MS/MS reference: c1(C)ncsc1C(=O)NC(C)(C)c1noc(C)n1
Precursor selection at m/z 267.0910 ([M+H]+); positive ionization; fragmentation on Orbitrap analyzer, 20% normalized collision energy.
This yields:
58.065 5
83.060 2
100.021 8
125.071 4
126.001 26
143.027 13
183.059 100
267.091 99
